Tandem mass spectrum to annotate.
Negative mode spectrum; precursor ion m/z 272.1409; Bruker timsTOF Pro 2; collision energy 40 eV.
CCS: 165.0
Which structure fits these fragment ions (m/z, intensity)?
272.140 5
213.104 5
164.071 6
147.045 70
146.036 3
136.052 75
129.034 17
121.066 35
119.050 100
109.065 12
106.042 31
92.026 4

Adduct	[M-H]-
Formula	C15H19N3O2
Groups	amide; phenol; benzene ring; pyrazole
Smiles	CCc1c(NC(=O)CCc2cccc(O)c2)cnn1C
